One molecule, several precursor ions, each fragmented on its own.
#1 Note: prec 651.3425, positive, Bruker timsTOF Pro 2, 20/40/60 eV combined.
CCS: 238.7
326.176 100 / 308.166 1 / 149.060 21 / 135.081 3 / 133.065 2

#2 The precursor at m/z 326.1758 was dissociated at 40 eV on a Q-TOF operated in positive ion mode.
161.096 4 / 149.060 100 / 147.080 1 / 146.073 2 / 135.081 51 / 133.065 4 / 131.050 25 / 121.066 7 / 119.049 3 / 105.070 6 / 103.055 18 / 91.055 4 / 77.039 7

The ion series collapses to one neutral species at 325.1676 from 651.3425 as [2M+H]+, 325.1685 from 326.1758 as [M+H]+.
FORMULA	C20H23NO3
FRAGMENTS	from the [M+H]+ precursor, 149.060 C9H9O2+; 135.081 C9H11O+; 131.050 C9H7O+; 121.066 C8H9O+; 103.055 C8H7+
SMILES	COc1ccc2c(c1)N(C(=O)c1ccc(C)c(CO)c1)CCCC2
